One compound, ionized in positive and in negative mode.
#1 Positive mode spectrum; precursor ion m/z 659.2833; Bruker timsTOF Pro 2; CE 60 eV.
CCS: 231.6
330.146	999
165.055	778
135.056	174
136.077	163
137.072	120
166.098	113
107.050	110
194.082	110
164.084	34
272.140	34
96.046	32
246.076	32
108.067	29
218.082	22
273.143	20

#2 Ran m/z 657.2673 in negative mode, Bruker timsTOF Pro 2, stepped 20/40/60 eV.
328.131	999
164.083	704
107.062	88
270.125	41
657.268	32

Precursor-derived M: 329.1380 from 659.2833 as [2M+H]+; 329.1373 from 657.2673 as [2M-H]-.
Formula	C17H19N3O4
Fragments	from the [2M+H]+ precursor, 330.146 C17H20N3O4+, 165.055 C9H9O3+, 137.072 C7H9N2O+, 136.077 C8H10NO+, 135.056 C7H7N2O+
Smiles	c1cc(CN(C)C(=O)c2cnc(C)nc2C)ccc1OCC(=O)O
